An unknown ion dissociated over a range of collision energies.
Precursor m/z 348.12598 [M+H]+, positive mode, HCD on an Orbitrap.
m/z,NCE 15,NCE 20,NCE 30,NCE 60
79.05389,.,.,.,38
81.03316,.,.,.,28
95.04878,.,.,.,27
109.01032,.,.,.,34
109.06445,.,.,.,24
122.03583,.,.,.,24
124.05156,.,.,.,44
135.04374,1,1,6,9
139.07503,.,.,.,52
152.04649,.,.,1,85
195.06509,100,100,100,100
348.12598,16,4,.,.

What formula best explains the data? C18H21NO4S
Resolved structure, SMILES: c1(OC)cc(C(=O)NCC2(c3cccs3)CC2)cc(OC)c1OC
